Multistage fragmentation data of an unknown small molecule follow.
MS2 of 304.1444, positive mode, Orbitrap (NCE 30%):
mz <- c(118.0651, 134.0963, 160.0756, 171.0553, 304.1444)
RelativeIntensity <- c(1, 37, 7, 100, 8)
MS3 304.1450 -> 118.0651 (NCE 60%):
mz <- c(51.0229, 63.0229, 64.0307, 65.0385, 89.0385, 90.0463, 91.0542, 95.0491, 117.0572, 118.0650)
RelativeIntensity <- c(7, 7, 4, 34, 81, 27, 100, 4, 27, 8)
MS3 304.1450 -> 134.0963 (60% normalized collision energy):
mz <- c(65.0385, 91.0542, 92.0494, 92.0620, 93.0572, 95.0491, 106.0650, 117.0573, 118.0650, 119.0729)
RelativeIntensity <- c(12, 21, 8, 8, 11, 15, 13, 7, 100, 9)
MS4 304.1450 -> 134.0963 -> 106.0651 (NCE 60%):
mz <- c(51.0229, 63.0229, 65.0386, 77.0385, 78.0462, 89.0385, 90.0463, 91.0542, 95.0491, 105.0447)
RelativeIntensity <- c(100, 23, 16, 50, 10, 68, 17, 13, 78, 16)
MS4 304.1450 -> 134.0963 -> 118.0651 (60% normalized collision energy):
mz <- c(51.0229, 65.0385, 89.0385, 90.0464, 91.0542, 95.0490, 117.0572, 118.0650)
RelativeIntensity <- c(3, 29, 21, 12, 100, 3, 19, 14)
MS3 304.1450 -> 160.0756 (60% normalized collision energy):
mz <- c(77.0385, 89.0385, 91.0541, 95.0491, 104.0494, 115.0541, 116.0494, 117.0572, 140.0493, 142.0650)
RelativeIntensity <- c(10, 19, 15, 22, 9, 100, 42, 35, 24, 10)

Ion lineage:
C19H18N3O+ -(C11H10N2O)-> C8H8N+
C19H18N3O+ -(C10H6N2O)-> C9H12N+ -(C2H4)-> C7H8N+
C19H18N3O+ -(C10H6N2O)-> C9H12N+ -(CH4)-> C8H8N+
C19H18N3O+ -(C9H8N2)-> C10H10NO+
Note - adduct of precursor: [M+H]+
Molecular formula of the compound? C19H17N3O
2D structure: CC1CN(C(=O)c2cn[nH]c2-c2ccccc2)c2ccccc21
